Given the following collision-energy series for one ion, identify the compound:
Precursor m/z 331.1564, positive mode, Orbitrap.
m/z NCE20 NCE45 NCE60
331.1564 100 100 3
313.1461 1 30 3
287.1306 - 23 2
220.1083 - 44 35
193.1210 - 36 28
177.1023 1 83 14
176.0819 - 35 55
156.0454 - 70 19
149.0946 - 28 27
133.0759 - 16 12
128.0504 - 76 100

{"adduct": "[M+H]+", "fragments": "313.1461 C17H18FN4O+, 287.1306 C15H16FN4O+, 220.1083 C11H14N3O2+, 193.1210 C10H15N3O+, 177.1023 C10H13N2O+, 176.0819 C9H10N3O+, 149.0946 C8H11N3+, 133.0759 C8H9N2+", "formula": "C17H19FN4O2", "smiles": "Cc1cc(F)cnc1C(=O)NCc1ccnc(N2CCOCC2)c1"}
